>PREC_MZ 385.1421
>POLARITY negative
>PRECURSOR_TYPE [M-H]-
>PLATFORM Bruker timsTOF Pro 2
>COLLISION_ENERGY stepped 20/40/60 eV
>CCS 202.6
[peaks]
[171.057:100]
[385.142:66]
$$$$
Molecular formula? C21H18N6O2. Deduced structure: Cc1nnc(-c2cccc(NC(=O)c3ccc(=O)n(-c4ccccc4)n3)c2)n1C. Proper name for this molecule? N-[3-(4,5-dimethyl-4H-1,2,4-triazol-3-yl)phenyl]-6-oxo-1-phenyl-1,6-dihydropyridazine-3-carboxamide.
